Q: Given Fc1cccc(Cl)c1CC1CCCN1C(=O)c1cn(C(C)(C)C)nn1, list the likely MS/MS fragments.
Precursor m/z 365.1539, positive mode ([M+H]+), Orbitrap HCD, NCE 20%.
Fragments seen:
 m/z (Th) Intensity annotation
-----------------------------
   70.029         7   C3H4NO+
  126.091        10
  212.064       100 C11H12ClFN+
  217.114         2
  240.059         5 C12H12ClFNO+
  245.109        10
  252.059         3
  261.079         5
  281.086        11
  309.092        42 C14H15ClFN4O+
  365.153        11 C18H23ClFN4O+
